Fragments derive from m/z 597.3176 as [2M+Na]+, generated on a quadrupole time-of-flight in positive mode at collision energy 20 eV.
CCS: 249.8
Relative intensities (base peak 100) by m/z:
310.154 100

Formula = C16H21N3O2
Precursor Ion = C32H42N6NaO4+
Fragments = 310.154 C16H21N3NaO2+
